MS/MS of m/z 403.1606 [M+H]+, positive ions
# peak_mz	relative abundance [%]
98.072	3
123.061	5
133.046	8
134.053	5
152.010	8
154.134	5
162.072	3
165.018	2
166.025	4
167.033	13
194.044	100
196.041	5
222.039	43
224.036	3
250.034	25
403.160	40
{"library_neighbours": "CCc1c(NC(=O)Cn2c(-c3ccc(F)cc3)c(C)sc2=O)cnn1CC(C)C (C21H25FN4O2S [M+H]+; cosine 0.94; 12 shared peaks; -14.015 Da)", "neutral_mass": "402.1526", "candidate_formulas": "C13H23FN10S2 (+0.2 ppm), C13H23N8O5P (+1.0 ppm), C20H23FN4O2S (+1.9 ppm), C9H23ClF4N8O3 (+3.8 ppm), C17H33ClFO3PS (-6.8 ppm); 142 CHNOPSFCl formulas within 10 ppm", "formula": "C20H23FN4O2S", "fragments": "250.034 C12H9FNO2S+; 222.039 C11H9FNOS+; 194.044 C10H9FNS+", "smiles": "c1(F)ccc(-c2c(C)sc(=O)n2CC(=O)Nc2cc(C)n(C(C)CC)n2)cc1", "instrument": "Bruker timsTOF Pro 2", "collision_energy": "20/40/60 eV combined", "ccs": "199.7"}
